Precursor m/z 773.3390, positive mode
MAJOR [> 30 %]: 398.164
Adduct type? [2M+Na]+. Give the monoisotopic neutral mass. 375.1747. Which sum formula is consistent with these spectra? C23H22FN3O. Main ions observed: 398.164 C23H22FN3NaO+. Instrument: Bruker timsTOF Pro 2. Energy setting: 60 eV. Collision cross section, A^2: 271.3.
